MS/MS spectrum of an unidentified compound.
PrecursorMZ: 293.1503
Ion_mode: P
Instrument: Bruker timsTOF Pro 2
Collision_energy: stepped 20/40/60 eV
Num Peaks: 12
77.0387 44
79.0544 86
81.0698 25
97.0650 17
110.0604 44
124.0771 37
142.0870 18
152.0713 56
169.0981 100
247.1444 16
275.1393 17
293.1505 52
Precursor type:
[M+H]+
Best-fit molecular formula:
C15H20N2O4
Propose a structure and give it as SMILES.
Cc1noc(C)c1CCC(=O)NC1CC(C(=O)O)C2CC12
